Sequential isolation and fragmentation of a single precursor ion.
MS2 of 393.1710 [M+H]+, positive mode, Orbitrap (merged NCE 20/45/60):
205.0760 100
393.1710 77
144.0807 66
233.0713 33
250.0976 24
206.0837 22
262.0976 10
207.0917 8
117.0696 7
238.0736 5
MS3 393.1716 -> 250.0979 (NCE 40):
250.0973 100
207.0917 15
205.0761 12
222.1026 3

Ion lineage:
C25H21N4O+ -(C10H9N)-> C15H12N3O+
{"formula": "C25H20N4O", "smiles": "c1ccc2[nH]cc(CCNC(=O)c3cc(-c4ccccn4)nc4ccccc34)c2c1"}
